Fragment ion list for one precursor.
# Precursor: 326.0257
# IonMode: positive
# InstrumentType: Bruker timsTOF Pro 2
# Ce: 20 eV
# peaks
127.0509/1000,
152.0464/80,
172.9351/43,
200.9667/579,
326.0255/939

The [M+H]+ assignment implies a neutral mass of 326.0257 - 1.0073 = 325.0184 Da.
Elemental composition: C11H12BrN5O2, +3.0 ppm, RDBE 8.
The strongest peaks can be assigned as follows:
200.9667 C6H6BrN2O+, loss of C5H7N3O
172.9351 C4H2BrN2O+, loss of C7H11N3O
152.0464 C6H6N3O2+, loss of C5H7BrN2
Fragment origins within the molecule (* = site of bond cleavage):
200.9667 *C(=O)c1c(Br)cnn1CC
172.9351 *C(=O)c1c(Br)cnn1*
152.0464 *C(=O)Nc1ncncc1OC
Assigned: 4-bromo-1-ethyl-N-(5-methoxypyrimidin-4-yl)-1H-pyrazole-5-carboxamide / C11H12BrN5O2 / c1ncnc(NC(=O)c2c(Br)cnn2CC)c1OC
